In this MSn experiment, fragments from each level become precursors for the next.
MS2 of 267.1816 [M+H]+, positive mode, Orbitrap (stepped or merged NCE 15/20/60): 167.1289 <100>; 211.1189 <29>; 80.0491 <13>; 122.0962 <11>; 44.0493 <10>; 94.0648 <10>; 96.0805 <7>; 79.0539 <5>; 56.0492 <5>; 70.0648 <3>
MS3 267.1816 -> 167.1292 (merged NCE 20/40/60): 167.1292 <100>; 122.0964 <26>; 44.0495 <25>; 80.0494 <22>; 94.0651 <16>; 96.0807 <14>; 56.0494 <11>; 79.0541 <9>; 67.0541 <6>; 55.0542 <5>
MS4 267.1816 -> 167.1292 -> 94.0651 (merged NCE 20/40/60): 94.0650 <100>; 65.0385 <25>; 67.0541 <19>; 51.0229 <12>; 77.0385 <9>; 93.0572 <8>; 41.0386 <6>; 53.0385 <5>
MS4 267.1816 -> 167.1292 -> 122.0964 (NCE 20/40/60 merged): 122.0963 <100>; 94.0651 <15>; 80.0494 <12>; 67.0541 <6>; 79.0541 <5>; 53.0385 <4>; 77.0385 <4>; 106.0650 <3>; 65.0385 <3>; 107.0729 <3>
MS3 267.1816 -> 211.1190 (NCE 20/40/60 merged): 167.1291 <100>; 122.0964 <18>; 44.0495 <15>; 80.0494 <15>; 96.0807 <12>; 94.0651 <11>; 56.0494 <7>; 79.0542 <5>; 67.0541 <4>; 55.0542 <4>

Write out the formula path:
C13H23N4O2+ -(C5H8O2)-> C8H15N4+ -(C2H7N3)-> C6H8N+
C13H23N4O2+ -(C5H8O2)-> C8H15N4+ -(H3N3)-> C8H12N+
C13H23N4O2+ -(C4H8)-> C9H15N4O2+
Formula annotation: C13H22N4O2. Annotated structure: C1C(c2cn[nH]n2)CCCCN1C(=O)OC(C)(C)C.
